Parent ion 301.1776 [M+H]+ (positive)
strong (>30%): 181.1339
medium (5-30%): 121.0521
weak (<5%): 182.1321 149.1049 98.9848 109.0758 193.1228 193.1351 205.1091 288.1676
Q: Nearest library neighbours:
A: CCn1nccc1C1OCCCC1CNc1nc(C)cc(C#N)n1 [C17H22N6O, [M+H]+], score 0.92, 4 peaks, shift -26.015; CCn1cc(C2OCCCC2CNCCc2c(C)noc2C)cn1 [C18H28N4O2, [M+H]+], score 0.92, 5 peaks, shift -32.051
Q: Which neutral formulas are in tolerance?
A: C15H20N6O (+1.5 ppm), C12H21FN6O2 (-2.3 ppm), C14H24N2O5 (+6.0 ppm), C17H29ClS (+8.2 ppm), C11H26ClFN4O2 (-8.4 ppm); 22 CHNOPSFCl formulas within 10 ppm
Q: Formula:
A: C15H20N6O
Q: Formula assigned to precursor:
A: C15H21N6O+
Q: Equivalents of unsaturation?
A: 9
Q: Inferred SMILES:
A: CCn1cc(C2OCCCC2CNc2[nH]ncc2C#N)cn1
Q: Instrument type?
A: Bruker timsTOF Pro 2
Q: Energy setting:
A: 20 eV
Q: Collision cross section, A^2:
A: 169.0
